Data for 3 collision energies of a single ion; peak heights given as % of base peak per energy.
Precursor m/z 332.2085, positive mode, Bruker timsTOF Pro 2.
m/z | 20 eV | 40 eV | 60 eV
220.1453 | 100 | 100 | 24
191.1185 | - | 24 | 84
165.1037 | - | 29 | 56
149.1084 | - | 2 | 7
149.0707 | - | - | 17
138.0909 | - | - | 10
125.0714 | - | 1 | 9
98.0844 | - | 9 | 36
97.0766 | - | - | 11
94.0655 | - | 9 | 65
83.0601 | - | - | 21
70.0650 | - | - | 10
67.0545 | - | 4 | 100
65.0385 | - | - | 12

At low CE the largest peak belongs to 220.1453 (C12H18N3O+); by high CE, 67.0545 (C5H7+) is largest.
1. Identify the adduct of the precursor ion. [M+H]+
2. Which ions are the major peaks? 220.1453 C12H18N3O+, 191.1185 C11H15N2O+, 165.1037 C9H13N2O+, 149.0707 C8H9N2O+, 98.0844 C5H10N2+, 97.0766 C5H9N2+, 94.0655 C6H8N+, 83.0601 C4H7N2+
3. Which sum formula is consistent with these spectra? C17H25N5O2
4. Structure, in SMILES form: CC(C)c1noc(CN2CCN(C(=O)C3(C#N)CCCC3)CC2)n1
